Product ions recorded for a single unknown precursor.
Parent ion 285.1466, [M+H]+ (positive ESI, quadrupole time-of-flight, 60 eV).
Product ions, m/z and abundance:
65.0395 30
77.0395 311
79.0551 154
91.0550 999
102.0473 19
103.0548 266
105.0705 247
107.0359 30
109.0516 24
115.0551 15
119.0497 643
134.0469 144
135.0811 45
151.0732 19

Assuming [M+H]+, what neutral mass results? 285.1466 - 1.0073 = 284.1393 Da.
Elemental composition C14H16N6O (+2.7 ppm, RDBE 10), picked from 26 formulas within 10 ppm.
Identify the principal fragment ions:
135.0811 C9H11O+, loss of C5H6N6
134.0469 C5H4N5+, loss of C9H13NO
119.0497 C8H7O+, loss of C6H10N6
105.0705 C8H9+, loss of C6H8N6O
103.0548 C8H7+, loss of C6H10N6O
91.0550 C7H7+, loss of C7H10N6O; benzyl/tropylium
79.0551 C6H7+, loss of C8H10N6O
77.0395 C6H5+, loss of C8H12N6O; phenyl
Pieces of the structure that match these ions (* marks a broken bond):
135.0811 *Cc1ccc(COC)cc1
134.0469 *c1nc(N)nc2nc[nH]c12
119.0497 *c1ccc(COC)cc1
105.0705 *Cc1ccc(C*)cc1
What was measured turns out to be COCc1ccc(CNc2nc(N)nc3nc[nH]c23)cc1, i.e. C14H16N6O.
